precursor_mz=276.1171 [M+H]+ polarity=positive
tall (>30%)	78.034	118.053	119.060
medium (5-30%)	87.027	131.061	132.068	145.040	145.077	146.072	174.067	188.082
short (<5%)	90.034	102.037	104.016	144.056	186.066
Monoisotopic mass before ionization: 275.1092. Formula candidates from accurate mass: C14H17N3OS (+2.1 ppm), C13H19ClFNO2 (+3.6 ppm), C19H14FN (-4.4 ppm), C8H19F2N3O3S (-6.2 ppm); 25 CHNOPSFCl formulas within 10 ppm. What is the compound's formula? C14H17N3OS. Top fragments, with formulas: 119.060 C7H7N2+, 118.053 C7H6N2+, 78.034 C5H4N+. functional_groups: amide, thioether, pyridine, imidazole. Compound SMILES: CC1SCCN(C(=O)c2cnc3ccccn23)C1C. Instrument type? Bruker timsTOF Pro 2. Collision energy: 60 eV. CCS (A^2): 164.6.
